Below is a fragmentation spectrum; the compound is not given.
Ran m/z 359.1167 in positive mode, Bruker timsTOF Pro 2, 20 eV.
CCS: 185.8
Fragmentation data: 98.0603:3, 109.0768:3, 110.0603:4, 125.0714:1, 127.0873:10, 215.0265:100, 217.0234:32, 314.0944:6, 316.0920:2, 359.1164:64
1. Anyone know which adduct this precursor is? [M+H]+
2. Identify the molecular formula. C19H19ClN2O3
3. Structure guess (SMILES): C(N)(=O)C1(O)CCN(C(=O)c2cc(-c3ccccc3)ccc2Cl)CC1
